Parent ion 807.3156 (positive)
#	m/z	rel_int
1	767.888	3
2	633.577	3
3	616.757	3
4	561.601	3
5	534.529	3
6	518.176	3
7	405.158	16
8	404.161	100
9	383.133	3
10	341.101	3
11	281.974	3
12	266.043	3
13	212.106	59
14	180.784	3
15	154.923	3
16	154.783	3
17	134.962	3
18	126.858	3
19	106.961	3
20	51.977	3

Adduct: [2M+H]+
Formula: C23H21N3O4
Fragments: 404.161 C23H22N3O4+, 212.106 C14H14NO+
Smiles: Cc1ccc(C)c(Oc2ccc(CNC(=O)Cn3c(=O)oc4ccccc43)cn2)c1
Instrument: Bruker timsTOF Pro 2
Collision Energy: 60 eV
Ccs: 254.7
